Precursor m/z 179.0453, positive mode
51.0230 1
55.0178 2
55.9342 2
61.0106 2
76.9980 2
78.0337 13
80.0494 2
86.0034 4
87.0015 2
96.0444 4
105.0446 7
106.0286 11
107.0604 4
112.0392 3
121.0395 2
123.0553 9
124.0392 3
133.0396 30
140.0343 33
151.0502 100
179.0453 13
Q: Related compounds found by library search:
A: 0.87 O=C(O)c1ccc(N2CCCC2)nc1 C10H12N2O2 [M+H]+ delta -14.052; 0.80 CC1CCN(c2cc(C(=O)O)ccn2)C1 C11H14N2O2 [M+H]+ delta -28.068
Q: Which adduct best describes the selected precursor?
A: [M+H]+
Q: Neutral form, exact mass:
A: 178.0378
Q: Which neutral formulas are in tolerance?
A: C8H6N2O3 (+1.0 ppm), C6H8F2N2S (+2.2 ppm)
Q: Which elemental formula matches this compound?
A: C8H6N2O3
Q: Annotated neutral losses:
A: CO (carbon monoxide) to 151.0502; CH2O2 (formic acid (or H2O + CO)) to 133.0396
Q: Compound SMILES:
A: O=C(O)c1ccc2nc(O)cn2c1
Q: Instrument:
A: Orbitrap ID-X
Q: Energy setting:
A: 45% (normalized)
